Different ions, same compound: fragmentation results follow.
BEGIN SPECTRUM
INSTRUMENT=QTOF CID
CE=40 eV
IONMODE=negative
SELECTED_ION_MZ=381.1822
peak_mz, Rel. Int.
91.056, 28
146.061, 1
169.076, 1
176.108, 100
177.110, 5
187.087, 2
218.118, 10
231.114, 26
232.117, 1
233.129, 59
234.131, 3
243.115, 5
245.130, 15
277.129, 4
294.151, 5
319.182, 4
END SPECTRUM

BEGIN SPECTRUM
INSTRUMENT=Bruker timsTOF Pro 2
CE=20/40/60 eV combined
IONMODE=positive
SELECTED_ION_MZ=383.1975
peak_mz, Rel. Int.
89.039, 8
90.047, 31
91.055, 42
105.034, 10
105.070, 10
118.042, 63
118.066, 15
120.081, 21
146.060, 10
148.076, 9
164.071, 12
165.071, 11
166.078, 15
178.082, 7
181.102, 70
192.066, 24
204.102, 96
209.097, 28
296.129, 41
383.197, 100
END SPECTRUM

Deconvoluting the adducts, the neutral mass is 382.1895 from 381.1822 as [M-H]-, 382.1902 from 383.1975 as [M+H]+.
Q: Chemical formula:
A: C22H26N2O4
Q: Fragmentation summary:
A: from the [M+H]+ precursor, 296.129 C18H18NO3+, 204.102 C12H14NO2+, 118.042 C8H6O+, 91.055 C7H7+, 90.047 C7H6+
Q: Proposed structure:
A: O=C(O)CN(CCc1ccccc1)C(=O)c1ccc(CN2CCOCC2)cc1
